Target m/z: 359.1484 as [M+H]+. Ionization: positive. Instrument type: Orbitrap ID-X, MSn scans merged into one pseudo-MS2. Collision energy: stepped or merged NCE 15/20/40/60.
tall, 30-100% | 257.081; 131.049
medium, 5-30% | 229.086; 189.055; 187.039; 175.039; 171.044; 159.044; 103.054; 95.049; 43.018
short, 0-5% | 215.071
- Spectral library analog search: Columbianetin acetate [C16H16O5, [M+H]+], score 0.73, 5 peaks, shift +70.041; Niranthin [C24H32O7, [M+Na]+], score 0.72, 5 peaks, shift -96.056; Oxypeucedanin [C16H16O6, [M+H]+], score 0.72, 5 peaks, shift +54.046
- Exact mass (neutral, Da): 358.1416
- Which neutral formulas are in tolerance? C20H22O6 (-1.4 ppm), C14H31O4PS2 (+2.8 ppm), C14H27ClO8 (+4.7 ppm); 41 CHNOPSFCl formulas within 5 ppm
- What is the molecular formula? C20H22O6
- Looking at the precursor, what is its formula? C20H23O6+
- Can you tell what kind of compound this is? Coumarins and derivatives
- Which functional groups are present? ester, methoxy, benzene ring
- Annotation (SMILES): C=C1COC(c2c(OC)ccc3ccc(=O)oc23)C1OC(=O)CC(C)C
